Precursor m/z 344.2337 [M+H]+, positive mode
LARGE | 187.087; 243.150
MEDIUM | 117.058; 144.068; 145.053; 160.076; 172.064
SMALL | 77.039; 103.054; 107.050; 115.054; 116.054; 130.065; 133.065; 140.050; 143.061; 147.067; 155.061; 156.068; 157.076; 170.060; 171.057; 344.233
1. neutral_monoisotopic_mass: 343.2260
2. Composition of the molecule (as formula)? C20H29N3O2
3. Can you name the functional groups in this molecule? alcohol; methoxy; secondary amine; benzene ring; pyrazole
4. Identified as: (1R,3S)-3-({[1-tert-butyl-3-(3-methoxyphenyl)-1H-pyrazol-4-yl]methyl}amino)cyclopentan-1-ol
5. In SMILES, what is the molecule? COc1cccc(-c2nn(C(C)(C)C)cc2CNC2CCC(O)C2)c1
6. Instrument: Bruker timsTOF Pro 2
7. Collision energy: stepped 20/40/60 eV
8. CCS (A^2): 189.7
